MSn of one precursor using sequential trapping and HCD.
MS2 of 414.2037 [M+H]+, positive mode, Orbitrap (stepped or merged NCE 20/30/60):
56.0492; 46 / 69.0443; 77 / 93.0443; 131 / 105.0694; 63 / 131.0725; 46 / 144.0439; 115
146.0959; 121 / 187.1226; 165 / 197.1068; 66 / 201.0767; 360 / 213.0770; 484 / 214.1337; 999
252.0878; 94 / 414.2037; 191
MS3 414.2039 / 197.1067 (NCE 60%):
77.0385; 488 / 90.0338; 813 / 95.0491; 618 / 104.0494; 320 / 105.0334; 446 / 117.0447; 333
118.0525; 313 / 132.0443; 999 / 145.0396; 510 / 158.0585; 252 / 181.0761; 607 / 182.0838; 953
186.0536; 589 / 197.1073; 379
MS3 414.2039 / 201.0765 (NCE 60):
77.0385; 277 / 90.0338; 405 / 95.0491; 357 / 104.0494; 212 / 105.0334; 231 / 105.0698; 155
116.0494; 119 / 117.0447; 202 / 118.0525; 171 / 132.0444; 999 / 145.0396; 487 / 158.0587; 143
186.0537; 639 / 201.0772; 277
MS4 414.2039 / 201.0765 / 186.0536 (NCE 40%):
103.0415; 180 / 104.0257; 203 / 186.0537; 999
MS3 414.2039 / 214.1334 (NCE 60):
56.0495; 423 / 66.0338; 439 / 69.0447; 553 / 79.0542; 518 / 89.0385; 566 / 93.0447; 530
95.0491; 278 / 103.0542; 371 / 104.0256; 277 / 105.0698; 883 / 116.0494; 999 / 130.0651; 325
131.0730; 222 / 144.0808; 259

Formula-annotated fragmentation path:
C23H24N7O+, minus C10H11N5O gives C13H13N2+
C23H24N7O+, minus C13H15N3 gives C10H9N4O+, minus CH3 gives C9H6N4O+
C23H24N7O+, minus C10H8N4O gives C13H16N3+
Q: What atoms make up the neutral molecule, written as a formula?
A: C23H23N7O
Q: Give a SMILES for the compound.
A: Cc1ccc(C)c(-n2ncc(NCc3nnc4n(C)c(=O)c5ccccc5n34)c2C)c1
